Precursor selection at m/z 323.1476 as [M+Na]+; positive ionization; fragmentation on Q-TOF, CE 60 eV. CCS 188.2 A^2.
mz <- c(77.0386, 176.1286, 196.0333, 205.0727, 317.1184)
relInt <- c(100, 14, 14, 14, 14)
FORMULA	C16H20N4O2
SMILES	COCC1(NC(=O)c2nc(C)n(-c3ccccc3)n2)CCC1
NAME	N-[1-(methoxymethyl)cyclobutyl]-5-methyl-1-phenyl-1H-1,2,4-triazole-3-carboxamide
